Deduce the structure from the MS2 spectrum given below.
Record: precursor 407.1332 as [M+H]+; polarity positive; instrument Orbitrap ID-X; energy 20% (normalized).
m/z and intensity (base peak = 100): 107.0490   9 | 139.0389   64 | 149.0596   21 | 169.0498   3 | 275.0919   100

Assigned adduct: [M+H]+. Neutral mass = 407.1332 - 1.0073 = 406.1259 Da.
Candidates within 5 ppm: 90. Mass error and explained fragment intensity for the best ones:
C18H24F2O6S -0.6 ppm, 100%
C14H15FN10O4 -0.6 ppm, 100%
C20H22O9 -1.1 ppm, 100%
Candidate C20H22O9 preferred (-1.1 ppm, RDBE 10); candidates such as C18H24F2O6S achieve the same coverage only with more heteroatom kinds.
Diagnostic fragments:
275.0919 C15H15O5+, loss of an anhydropentose (C5H8O4)
149.0596 C9H9O2+, loss of C11H14O7
139.0389 C7H7O3+, loss of C13H16O6
107.0490 C7H7O+, loss of C13H16O8; hydroxybenzyl
Annotated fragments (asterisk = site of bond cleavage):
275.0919 *Oc1cc(O)c2c(c1)OC(c1ccc(O)cc1)C(O)C2
149.0596 *CC(O)C(*)c1ccc(O)cc1
107.0490 *C(*)c1ccc(O)cc1
Any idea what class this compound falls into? Flavonoids / Flavonoid glycosides
It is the C20H22O9 compound drawn as OCC1OC(Oc2cc(O)c3c(c2)OC(c2ccc(O)cc2)C(O)C3)C(O)C1O.
